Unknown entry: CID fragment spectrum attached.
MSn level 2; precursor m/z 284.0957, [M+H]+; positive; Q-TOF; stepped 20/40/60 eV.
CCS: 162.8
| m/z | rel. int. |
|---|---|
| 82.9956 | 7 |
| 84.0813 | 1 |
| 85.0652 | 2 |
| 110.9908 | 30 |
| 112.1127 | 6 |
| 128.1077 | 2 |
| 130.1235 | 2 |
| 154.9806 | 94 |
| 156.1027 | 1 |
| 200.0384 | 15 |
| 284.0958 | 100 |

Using [M+H]+, the arithmetic 284.0957 - 1.0073 gives 283.0884 Da for M.
27 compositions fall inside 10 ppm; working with C13H17NO4S (+2.1 ppm; RDBE 6).
Here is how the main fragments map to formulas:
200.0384 C8H10NO3S+, loss of C5H8O
154.9806 C6H3O3S+, loss of C7H15NO
112.1127 C7H14N+, loss of C6H4O4S
110.9908 C5H3OS+, loss of C8H15NO3
82.9956 C4H3S+, loss of C9H15NO4
Substructure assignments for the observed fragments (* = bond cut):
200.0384 *N(CC)C(=O)c1ccc(C(=O)O)s1
154.9806 *C(=O)c1ccc(C(=O)O)s1
82.9956 *c1ccc(*)s1
Identified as CCN(CC1CCCO1)C(=O)c1ccc(C(=O)O)s1 (molecular formula C13H17NO4S).
